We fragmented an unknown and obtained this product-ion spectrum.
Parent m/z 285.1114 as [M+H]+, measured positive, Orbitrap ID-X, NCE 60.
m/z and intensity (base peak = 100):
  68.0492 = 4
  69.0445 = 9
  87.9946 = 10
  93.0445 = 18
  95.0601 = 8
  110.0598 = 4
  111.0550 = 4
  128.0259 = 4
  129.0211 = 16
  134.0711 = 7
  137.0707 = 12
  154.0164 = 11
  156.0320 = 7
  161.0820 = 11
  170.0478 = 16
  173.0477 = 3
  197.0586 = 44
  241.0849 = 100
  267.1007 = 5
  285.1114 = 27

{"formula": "C12H17ClN4O2", "smiles": "Clc1cc(N2CCOCC2)nc(N2CCOCC2)n1"}
